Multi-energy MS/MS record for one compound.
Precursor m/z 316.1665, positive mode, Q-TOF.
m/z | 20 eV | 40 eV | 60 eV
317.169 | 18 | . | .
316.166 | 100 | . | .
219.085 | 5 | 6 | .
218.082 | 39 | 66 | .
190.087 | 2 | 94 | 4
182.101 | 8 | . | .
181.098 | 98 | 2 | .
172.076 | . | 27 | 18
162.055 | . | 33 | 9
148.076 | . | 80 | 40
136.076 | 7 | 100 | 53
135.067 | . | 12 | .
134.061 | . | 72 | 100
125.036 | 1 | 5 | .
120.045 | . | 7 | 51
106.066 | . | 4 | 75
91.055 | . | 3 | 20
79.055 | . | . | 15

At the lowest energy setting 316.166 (C17H22N3O3+) is the base peak; at the highest, 134.061 (C8H8NO+) is.
- What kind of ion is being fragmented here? [M+H]+
- Which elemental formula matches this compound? C17H21N3O3
- Suggested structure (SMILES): CC(C)(C)c1noc(CCC(=O)N2CCOc3ccccc32)n1
